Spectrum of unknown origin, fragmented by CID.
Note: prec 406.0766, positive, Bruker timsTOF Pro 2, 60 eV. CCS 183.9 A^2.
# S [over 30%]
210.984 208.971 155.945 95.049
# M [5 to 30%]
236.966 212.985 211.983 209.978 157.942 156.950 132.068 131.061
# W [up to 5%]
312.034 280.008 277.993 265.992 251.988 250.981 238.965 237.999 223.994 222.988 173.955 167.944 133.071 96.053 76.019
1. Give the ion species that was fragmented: [M+H]+
2. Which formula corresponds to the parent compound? C18H20BrN3O3
3. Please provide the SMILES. COCCN(Cc1ccc(C)o1)C(=O)c1c(C)nc2ccc(Br)cn12
